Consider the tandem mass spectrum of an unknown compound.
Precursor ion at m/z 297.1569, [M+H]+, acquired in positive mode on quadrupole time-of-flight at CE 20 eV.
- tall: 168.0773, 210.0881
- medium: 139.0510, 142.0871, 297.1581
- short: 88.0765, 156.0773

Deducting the [M+H]+ adduct from the precursor gives 297.1569 - 1.0073 = 296.1496 Da.
The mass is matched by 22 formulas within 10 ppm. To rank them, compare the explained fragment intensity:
C13H20N4O4 +3.9 ppm, 100%
C11H25N2O5P -1.6 ppm, 94%
C11H17FN8O -4.4 ppm, 89%
C11H22F2N4OS +4.7 ppm, 89%
C13H20F4N2O -5.2 ppm, 89%
The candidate C13H20N4O4 wins on explained fragment intensity; error +3.9 ppm, RDBE 6.
Can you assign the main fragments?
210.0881 C9H12N3O3+, loss of morpholine (C4H9NO)
168.0773 C7H10N3O2+, loss of C6H11NO2
142.0871 C7H12NO2+, loss of C6H9N3O2
139.0510 C6H7N2O2+, loss of C7H14N2O2
Hence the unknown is CCOc1cc(C(=O)NCCC(=O)N2CCOCC2)n[nH]1, corresponding to C13H20N4O4.
